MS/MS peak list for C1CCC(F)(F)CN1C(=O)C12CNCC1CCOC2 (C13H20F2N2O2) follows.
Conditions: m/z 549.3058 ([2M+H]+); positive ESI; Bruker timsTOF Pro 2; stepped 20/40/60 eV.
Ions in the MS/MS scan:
275.1571 = 1.00 (C13H21F2N2O2+); 126.0916 = 0.06 (C7H12NO+); 125.0602 = 0.02 (C7H9O2+)
